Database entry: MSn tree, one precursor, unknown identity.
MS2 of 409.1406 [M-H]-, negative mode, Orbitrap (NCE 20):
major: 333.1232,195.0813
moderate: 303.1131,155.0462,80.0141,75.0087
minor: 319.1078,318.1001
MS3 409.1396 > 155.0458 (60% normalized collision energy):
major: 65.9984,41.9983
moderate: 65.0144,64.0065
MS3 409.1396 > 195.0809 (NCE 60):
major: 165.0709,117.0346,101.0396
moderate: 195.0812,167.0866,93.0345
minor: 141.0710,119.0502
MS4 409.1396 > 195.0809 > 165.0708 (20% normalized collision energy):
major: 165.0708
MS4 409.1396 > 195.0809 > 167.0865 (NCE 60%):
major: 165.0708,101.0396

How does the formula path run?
C22H21N2O6- -(C16H14O3)-> C6H7N2O3-
C22H21N2O6- -(C8H10N2O5)-> C14H11O- -(CH2O)-> C13H9-
C22H21N2O6- -(C8H10N2O5)-> C14H11O- -(CO)-> C13H11-
Formula	C22H22N2O6
Smiles	COc1cc(OC)nc(OC(C(=O)O)C(OC)(c2ccccc2)c2ccccc2)n1
Name	Darusentan
